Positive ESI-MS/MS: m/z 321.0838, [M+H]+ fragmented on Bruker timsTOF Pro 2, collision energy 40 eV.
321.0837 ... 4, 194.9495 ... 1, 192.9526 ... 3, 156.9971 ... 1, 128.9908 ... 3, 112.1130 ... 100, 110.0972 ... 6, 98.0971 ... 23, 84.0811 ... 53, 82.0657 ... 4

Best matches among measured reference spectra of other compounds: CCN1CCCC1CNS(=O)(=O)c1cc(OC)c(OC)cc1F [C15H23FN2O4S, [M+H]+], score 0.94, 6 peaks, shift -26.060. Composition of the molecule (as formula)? C13H18ClFN2O2S. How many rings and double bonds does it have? 5. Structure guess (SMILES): CCN1CCCC1CNS(=O)(=O)c1cc(F)ccc1Cl.
